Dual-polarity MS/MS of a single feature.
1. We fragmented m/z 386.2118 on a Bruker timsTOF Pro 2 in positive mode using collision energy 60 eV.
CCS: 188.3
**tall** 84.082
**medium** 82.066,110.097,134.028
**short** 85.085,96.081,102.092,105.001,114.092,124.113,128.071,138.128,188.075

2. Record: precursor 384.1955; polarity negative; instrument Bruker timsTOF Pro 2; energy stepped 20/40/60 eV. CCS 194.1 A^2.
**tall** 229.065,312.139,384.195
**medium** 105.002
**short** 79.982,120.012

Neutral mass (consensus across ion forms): 385.2045 from 386.2118 as [M+H]+; 385.2028 from 384.1955 as [M-H]-
Question: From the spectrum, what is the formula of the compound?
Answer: C18H31N3O4S
Question: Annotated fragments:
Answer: from the [M-H]- precursor, 312.139 C14H22N3O3S-; 229.065 C9H13N2O3S-; 120.012 C3H6NO2S-; 105.002 C3H5O2S-
Question: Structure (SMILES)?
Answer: C1CC(OC2CCC2)CN(C(=O)NC2CCCN(S(=O)(=O)C3CC3)C2)C1
